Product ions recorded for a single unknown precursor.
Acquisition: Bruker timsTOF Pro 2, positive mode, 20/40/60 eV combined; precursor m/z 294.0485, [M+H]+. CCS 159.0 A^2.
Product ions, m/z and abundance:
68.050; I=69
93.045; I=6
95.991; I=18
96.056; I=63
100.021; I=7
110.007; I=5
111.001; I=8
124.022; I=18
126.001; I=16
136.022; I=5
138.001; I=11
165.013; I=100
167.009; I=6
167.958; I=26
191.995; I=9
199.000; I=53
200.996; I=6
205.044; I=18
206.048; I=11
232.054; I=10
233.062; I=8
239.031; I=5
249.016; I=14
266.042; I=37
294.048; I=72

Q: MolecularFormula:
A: C11H11N5OS2
Q: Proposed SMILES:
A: Cn1c(SCCc2c[nH]nn2)nc2ccsc2c1=O
